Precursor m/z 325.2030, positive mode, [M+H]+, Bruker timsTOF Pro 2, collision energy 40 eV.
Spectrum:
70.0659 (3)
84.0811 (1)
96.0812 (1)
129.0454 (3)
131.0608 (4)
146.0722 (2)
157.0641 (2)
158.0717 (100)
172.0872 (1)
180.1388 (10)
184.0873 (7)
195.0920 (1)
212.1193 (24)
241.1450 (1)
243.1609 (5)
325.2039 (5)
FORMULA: C19H24N4O
SMILES: C=CCCC(=O)N(C)C1CCN(c2ncnc3ccccc23)CC1
